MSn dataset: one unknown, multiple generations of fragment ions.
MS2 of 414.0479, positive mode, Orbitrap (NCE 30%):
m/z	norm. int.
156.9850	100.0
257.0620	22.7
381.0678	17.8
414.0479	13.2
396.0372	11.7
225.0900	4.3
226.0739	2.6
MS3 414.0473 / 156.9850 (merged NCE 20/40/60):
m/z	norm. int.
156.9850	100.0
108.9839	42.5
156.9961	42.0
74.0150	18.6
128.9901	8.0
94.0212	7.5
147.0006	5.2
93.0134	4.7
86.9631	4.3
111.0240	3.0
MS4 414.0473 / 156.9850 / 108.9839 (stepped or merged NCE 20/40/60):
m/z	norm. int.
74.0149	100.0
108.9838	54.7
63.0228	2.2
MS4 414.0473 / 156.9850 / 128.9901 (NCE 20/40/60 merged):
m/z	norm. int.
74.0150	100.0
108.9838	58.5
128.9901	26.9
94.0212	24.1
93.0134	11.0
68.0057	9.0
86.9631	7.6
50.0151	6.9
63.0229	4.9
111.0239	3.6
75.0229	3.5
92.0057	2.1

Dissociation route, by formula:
C20H14ClFN3O2S+, minus C13H11N3OS gives C7H3ClFO+, minus CHFO gives C6H2Cl+
C20H14ClFN3O2S+, minus C13H11N3OS gives C7H3ClFO+, minus CO gives C6H3ClF+
adduct: [M+H]+
formula: C20H13ClFN3O2S
smiles: CN1C(=O)c2cccnc2Sc2cc(NC(=O)c3c(F)cccc3Cl)ccc21
